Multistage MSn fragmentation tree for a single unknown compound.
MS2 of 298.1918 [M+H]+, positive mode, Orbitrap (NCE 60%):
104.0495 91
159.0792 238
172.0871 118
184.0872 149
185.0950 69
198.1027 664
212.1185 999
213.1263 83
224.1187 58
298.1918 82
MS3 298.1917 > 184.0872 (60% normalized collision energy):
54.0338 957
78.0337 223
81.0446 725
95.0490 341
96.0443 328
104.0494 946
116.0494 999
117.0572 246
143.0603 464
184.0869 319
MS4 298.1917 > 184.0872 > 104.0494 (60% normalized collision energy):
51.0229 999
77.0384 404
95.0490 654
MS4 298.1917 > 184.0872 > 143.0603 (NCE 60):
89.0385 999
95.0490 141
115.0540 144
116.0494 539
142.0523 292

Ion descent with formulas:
C18H24N3O+ -(C7H14O)-> C11H10N3+ -(C2H3N)-> C9H7N2+
Assigned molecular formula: C18H23N3O
Predicted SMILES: c1ccc(-c2nnc3n2CCCCC3C2CCOCC2)cc1
